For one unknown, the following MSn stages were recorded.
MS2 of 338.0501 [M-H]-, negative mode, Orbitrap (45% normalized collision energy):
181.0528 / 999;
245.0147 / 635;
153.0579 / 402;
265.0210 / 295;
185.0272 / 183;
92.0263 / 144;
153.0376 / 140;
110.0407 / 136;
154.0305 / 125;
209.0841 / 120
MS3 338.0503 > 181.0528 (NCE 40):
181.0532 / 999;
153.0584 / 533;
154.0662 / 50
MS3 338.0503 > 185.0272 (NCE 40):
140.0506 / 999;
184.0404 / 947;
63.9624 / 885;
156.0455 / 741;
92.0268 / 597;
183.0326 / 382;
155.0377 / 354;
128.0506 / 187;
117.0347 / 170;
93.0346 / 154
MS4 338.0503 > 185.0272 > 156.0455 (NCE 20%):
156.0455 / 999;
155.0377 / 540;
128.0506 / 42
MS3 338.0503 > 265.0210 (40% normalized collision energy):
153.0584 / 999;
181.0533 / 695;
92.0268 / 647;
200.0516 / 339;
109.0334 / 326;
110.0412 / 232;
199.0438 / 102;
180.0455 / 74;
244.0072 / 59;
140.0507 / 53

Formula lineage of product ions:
C15H13FNO5S- -(C7H4FNO2)-> C8H9O3S-
C15H13FNO5S- -(C3H5O2)-> C12H8FNO3S-
- From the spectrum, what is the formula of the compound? C15H14FNO5S
- SMILES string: c1c(OCC)cccc1S(=O)(=O)Nc1ccc(C(=O)O)cc1F
